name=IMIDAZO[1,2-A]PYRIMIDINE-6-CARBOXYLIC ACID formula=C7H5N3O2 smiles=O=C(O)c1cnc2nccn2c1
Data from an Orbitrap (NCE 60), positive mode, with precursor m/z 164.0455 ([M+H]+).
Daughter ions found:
m/e Abundance label
118.0396 100 C6H4N3+
97.0393 44
136.0502 39 C6H6N3O+
120.0553 27 C6H6N3+
91.0287 13
67.0287 12
93.0443 9
64.0179 7
52.0180 6
79.0287 4
80.0365 4
66.0335 4
